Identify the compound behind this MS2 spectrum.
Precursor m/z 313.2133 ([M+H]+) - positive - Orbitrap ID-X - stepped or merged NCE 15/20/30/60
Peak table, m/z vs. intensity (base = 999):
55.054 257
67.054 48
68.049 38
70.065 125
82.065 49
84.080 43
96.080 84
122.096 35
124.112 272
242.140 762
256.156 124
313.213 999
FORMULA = C17H24N6
SMILES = Cc1cc(C)n(-c2ccc(NC3CCN(C4CC4)CC3)nn2)n1
